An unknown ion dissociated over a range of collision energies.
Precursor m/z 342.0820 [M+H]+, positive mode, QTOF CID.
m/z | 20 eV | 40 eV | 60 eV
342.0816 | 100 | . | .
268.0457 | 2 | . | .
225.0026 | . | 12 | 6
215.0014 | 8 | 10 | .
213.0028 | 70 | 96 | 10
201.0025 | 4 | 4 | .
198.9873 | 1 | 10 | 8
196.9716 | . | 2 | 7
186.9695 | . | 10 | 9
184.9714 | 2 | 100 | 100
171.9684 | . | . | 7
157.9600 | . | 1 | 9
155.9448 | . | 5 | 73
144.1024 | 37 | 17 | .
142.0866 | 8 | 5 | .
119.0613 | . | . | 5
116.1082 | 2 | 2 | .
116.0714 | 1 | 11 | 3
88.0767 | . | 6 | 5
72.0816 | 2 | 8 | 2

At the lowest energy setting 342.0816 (C14H21BrN3O2+) is the base peak; at the highest, 184.9714 (C6H6BrN2+) is.
Q: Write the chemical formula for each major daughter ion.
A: 225.0026 C9H10BrN2+, 213.0028 C8H10BrN2+, 184.9714 C6H6BrN2+, 155.9448 C5H3BrN+, 144.1024 C7H14NO2+, 116.0714 C5H10NO2+
Q: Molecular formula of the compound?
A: C14H20BrN3O2
Q: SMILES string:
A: c1cc(N2CCCN(CC(=O)OCC)CC2)ncc1Br
